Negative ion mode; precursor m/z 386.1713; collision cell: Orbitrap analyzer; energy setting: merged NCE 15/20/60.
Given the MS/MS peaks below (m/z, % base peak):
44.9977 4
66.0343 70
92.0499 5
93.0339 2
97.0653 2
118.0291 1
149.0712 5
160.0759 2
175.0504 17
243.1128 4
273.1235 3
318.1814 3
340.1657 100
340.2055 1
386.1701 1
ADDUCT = [M+HCOO]-
FORMULA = C19H23N3O3
SMILES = CNC(=O)c1cccc(NC(=O)CC2(n3cccc3)CCOCC2)c1
